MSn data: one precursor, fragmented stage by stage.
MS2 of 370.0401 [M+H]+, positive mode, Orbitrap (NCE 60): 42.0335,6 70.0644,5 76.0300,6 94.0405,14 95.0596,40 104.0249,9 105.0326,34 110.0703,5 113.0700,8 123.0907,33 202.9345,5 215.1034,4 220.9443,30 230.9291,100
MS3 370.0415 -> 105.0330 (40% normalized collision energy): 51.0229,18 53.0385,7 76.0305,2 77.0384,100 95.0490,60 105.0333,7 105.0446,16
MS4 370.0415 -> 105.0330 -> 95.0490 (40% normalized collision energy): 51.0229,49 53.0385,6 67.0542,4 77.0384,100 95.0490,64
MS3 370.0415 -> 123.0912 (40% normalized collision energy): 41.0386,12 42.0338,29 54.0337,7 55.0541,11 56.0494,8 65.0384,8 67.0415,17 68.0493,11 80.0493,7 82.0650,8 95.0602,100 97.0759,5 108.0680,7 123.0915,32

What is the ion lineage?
C14H17IN3O+ -(C7H12IN3)-> C7H5O+
C14H17IN3O+ -(C7H6INO)-> C7H11N2+
1. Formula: C14H16IN3O
2. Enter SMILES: CCn1nc(C)c(NC(=O)c2cccc(I)c2)c1C
3. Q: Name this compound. N-(1-ethyl-3,5-dimethyl-1H-pyrazol-4-yl)-3-iodobenzamide
